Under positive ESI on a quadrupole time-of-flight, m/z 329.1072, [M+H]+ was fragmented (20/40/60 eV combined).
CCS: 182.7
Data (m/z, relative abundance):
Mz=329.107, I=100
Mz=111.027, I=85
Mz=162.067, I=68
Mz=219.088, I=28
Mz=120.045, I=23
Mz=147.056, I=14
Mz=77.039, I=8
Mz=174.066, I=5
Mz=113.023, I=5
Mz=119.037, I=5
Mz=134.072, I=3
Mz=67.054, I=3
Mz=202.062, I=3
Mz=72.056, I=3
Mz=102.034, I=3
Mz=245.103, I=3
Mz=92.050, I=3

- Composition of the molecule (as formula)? C16H16N4O2S
- Please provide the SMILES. CC(NC(=O)COc1ccccc1-c1nnc[nH]1)c1cccs1
